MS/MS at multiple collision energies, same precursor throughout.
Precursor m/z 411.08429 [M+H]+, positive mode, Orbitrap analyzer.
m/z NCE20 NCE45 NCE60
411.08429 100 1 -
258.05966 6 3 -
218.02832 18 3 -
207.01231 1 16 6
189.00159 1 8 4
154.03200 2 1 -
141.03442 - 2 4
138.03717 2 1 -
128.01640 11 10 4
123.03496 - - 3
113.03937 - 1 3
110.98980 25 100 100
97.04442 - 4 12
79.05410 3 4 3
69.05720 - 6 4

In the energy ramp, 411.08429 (C18H20FN2O4S2+) starts as the base peak and 110.98980 (C5H3OS+) ends as it.
Fragments: 218.02832 C8H9FNO3S+, 128.01640 C5H6NOS+, 110.98980 C5H3OS+, 97.04442 C6H6F+
Formula: C18H19FN2O4S2
Smiles: COc1ccc(F)cc1S(=O)(=O)N1CC2CC1CC2NC(=O)c1cccs1
